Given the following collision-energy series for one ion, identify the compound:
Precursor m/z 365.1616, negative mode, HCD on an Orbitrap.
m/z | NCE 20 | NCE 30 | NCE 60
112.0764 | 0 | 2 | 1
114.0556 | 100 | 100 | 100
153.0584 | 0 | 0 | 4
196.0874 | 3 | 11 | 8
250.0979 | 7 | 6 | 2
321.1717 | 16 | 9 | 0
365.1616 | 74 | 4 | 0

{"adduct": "[M-H]-", "formula": "C20H22N4O3", "smiles": "Cc1nc2c3ccccc3nn2c(C)c1CCC(=O)N1CCCC1C(=O)O"}
